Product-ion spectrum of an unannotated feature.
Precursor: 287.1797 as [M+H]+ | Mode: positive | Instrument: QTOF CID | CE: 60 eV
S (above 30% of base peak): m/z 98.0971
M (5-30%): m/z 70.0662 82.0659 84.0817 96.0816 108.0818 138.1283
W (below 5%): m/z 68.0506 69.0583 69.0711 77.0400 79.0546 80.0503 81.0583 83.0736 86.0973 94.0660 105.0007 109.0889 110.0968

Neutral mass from [M+H]+: 287.1797 - 1.0073 = 286.1724 Da.
Searched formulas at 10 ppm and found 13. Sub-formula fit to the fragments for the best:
C9H21F3N6O -1.6 ppm, 79%
C12H20F2N6 +2.3 ppm, 99%
C14H26N2O2S +3.2 ppm, 100%
C7H23FN8OS +8.6 ppm, 80%
For C14H26N2O2S, m/z 105.0007 corresponds to C3H5O2S+; C12H20F2N6 offers no such fragment.
The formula C14H26N2O2S best accounts for the observed fragments, at +3.2 ppm and RDBE 3.
Given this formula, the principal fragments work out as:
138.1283 C9H16N+, loss of C5H11NO2S
108.0818 C7H10N+, loss of C7H17NO2S
98.0971 C6H12N+, loss of C8H15NO2S
96.0816 C6H10N+, loss of C8H17NO2S
84.0817 C5H10N+, loss of C9H17NO2S; tetrahydropyridinium (piperidine type)
82.0659 C5H8N+, loss of C9H19NO2S
70.0662 C4H8N+, loss of C10H19NO2S
Rough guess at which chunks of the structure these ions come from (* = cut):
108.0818 *C(*)CN1CCCCC1
98.0971 *CN1CCCCC1
96.0816 *CN1CCCCC1
84.0817 *N1CCCCC1
Final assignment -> 1-(cyclopropanesulfonyl)-4-[(piperidin-1-yl)methyl]piperidine, C14H26N2O2S, N1(S(=O)(=O)C2CC2)CCC(CN2CCCCC2)CC1
